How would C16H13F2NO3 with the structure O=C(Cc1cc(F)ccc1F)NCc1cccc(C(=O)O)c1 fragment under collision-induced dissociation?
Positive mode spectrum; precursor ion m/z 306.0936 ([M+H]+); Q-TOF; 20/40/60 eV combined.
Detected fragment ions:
Ion m/z	I (%)
77.039	19
79.054	9
89.039	6
107.049	10
127.036	13
135.045	72
217.083	11
288.084	100
CCS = 169.4
